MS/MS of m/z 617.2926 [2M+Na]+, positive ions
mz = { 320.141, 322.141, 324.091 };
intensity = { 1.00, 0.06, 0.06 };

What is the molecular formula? C14H23N3O2S. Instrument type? Bruker timsTOF Pro 2. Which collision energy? 20 eV. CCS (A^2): 254.4.
